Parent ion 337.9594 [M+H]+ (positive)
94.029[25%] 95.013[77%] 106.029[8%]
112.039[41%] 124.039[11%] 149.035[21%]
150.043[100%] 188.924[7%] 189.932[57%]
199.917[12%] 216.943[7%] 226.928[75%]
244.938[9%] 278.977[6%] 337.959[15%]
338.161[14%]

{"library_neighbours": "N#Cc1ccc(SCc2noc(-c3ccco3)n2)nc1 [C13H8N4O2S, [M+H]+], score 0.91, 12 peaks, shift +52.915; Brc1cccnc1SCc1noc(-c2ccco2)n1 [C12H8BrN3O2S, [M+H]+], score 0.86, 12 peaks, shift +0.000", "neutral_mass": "336.9521", "formula": "C12H8BrN3O2S", "fragments": "189.932 C5H5BrNS+; 150.043 C7H6N2O2+; 149.035 C7H5N2O2+", "smiles": "Brc1ccc(SCc2noc(-c3ccco3)n2)nc1", "name": "5-bromo-2-({[5-(furan-2-yl)-1,2,4-oxadiazol-3-yl]methyl}sulfanyl)pyridine", "instrument": "Orbitrap ID-X", "collision_energy": "NCE 20%"}
